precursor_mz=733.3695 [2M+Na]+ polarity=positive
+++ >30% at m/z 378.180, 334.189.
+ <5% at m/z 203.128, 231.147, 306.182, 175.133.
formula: C20H25N3O3
fragments: 378.180 C20H25N3NaO3+; 334.189 C19H25N3NaO+
smiles: CC1CCN(C(=O)COc2nnc(-c3ccccc3)o2)C2CCCCC12
instrument: Bruker timsTOF Pro 2
collision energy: 60 eV
ccs: 277.4
